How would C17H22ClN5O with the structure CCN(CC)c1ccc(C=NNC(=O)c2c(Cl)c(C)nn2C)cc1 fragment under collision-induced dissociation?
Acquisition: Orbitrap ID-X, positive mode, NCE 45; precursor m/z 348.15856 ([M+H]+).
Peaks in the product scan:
<mzs>131.05997 146.08353 147.09146 172.02719 175.12236</mzs>
<intensities>100.0 74.4 7.5 6.8 14.0</intensities>
<annotation>"C8H7N2+" "C9H10N2+" "C9H11N2+" "C6H7ClN3O+" "C11H15N2+"</annotation>
